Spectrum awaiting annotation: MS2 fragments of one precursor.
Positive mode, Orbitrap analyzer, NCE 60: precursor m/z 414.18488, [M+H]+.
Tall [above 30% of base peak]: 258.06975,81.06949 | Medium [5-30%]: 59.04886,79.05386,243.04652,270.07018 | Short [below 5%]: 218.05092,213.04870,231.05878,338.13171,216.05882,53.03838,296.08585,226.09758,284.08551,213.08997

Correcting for [M+H]+, the parent compound comes out at 414.18488 - 1.0073 = 413.1776 Da.
formula_candidates=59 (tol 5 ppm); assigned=C22H27N3O3S; error=+0.7 ppm; rdbe=11
Going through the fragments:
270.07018 C14H12N3OS+, loss of C8H16O2
258.06975 C13H12N3OS+, loss of C9H16O2
81.06949 C6H9+, loss of C16H19N3O3S
79.05386 C6H7+, loss of C16H21N3O3S
59.04886 C3H7O+, loss of C19H21N3O2S
Substructures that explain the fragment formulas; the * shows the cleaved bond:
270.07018 *C(*)Nc1cc(=O)n(C)c2ccc(-c3cncs3)cc12
258.06975 *Nc1cc(=O)n(C)c2ccc(-c3cncs3)cc12
81.06949 *C1CCC(*)CC1
79.05386 *C1CCC(*)CC1
Assigned: CD38 inhibitor 1 / C22H27N3O3S / COCCOC1CCC(Nc2cc(=O)n(C)c3ccc(-c4cncs4)cc23)CC1
